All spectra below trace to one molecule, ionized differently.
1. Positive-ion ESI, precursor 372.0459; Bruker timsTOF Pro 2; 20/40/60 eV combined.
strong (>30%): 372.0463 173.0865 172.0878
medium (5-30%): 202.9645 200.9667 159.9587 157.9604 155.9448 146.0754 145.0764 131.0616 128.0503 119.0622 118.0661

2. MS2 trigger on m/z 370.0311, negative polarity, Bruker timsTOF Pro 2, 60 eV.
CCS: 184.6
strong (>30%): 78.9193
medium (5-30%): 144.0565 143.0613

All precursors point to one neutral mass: 371.0386 from 372.0459 as [M+H]+; 371.0384 from 370.0311 as [M-H]-.
Q: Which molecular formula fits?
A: C16H14BrN5O
Q: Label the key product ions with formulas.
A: from the [M-H]- precursor, 144.0565 C8H6N3-; 143.0613 C9H7N2-; 78.9193 Br-
Q: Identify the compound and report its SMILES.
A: CC(NC(=O)c1cncc(Br)c1)c1ccc(-n2cncn2)cc1
